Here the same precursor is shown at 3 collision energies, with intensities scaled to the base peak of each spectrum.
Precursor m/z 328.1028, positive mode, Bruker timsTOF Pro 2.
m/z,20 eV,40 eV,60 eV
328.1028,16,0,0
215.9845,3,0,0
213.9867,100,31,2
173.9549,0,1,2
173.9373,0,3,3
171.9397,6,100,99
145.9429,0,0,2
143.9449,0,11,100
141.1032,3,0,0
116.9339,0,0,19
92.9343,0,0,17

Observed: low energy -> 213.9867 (C8H9BrNO+) base peak; high energy -> 143.9449 (C4H3BrN+) base peak.
{"adduct": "[M+H]+", "formula": "C14H22BrN3O", "smiles": "CC1CN(C(=O)c2cc(Br)cn2C(C)C)CC(C)N1", "name": "1-[4-bromo-1-(propan-2-yl)-1H-pyrrole-2-carbonyl]-3,5-dimethylpiperazine"}
